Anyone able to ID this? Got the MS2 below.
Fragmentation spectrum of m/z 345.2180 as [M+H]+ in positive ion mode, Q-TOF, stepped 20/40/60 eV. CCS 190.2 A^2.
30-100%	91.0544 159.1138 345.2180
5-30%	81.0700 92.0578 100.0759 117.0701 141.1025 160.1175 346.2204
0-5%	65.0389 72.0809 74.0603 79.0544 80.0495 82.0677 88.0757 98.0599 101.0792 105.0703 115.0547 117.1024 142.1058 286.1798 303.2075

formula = C20H28N2O3
smiles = CC(=O)NCC1CN(C(=O)C2CCC(c3ccccc3)CC2)CCO1
name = N-{[4-(4-phenylcyclohexanecarbonyl)morpholin-2-yl]methyl}acetamide
